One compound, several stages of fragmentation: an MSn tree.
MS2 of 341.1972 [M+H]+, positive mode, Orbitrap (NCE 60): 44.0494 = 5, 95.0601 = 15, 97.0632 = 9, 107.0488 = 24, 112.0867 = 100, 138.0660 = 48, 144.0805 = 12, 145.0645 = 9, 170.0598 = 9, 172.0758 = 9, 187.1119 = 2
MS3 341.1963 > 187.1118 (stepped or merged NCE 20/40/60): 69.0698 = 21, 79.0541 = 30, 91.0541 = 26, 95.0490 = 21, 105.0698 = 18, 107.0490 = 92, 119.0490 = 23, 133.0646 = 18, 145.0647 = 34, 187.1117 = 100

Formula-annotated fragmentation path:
C19H25N4O2+ -(C6H10N4O)-> C13H15O+
Proposed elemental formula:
C19H24N4O2
What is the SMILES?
Cc1cc(NC(=O)NC2CC3(CCCC3)Oc3ccccc32)n(C)n1
Can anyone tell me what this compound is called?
1-{3,4-dihydrospiro[1-benzopyran-2,1'-cyclopentan]-4-yl}-3-(1,3-dimethyl-1H-pyrazol-5-yl)urea
